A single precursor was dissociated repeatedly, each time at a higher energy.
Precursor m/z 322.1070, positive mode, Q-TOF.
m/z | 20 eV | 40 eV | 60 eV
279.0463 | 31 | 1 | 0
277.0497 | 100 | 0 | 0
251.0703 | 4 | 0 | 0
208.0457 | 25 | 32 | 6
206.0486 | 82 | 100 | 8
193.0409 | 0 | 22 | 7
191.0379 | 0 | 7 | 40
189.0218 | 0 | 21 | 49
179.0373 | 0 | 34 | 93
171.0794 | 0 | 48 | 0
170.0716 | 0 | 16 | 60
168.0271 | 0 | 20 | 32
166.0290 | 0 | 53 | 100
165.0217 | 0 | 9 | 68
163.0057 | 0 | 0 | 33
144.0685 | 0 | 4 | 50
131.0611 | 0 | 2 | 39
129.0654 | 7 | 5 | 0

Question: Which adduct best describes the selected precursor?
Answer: [M+H]+
Question: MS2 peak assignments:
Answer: 277.0497 C12H10ClN4O2+, 206.0486 C10H9ClN3+, 191.0379 C10H8ClN2+, 189.0218 C10H6ClN2+, 179.0373 C9H8ClN2+, 170.0716 C10H8N3+, 165.0217 C8H6ClN2+, 163.0057 C8H4ClN2+
Question: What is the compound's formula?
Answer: C14H16ClN5O2
Question: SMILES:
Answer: CCNC(=O)NC(=O)CNc1cc(Cl)ccc1-n1cccn1
